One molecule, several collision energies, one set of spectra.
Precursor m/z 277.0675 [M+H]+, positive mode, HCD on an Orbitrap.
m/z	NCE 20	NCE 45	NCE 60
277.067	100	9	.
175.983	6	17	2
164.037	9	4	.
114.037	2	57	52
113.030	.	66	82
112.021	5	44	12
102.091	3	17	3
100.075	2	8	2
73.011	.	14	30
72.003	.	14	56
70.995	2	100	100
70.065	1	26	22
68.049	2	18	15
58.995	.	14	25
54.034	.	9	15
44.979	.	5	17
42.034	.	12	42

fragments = 175.983 C5H6NO2S2+, 114.037 C5H8NS+, 113.030 C5H7NS+, 112.021 C5H6NS+, 102.091 C5H12NO+, 70.065 C4H8N+, 68.049 C4H6N+, 54.034 C3H4N+
formula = C10H16N2O3S2
smiles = COC1CCN(S(=O)(=O)c2sc(C)nc2C)C1
